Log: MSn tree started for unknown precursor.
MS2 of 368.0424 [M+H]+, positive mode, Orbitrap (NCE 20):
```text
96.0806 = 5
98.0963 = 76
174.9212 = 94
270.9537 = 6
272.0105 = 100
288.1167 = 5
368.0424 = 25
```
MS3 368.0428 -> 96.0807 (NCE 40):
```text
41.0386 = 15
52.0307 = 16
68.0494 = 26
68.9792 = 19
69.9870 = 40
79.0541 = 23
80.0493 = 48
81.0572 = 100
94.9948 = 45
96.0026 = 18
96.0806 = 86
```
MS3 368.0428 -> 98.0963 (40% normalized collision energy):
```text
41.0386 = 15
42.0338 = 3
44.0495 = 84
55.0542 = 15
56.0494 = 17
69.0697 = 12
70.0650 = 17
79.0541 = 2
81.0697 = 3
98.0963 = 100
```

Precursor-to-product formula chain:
C15H19BrN3OS+ -(C9H9BrN2OS)-> C6H10N+
C15H19BrN3OS+ -(C9H7BrN2OS)-> C6H12N+
Neutral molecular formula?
C15H18BrN3OS
What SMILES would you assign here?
Brc1ccc(CN2CCCC(COc3ncccn3)C2)s1
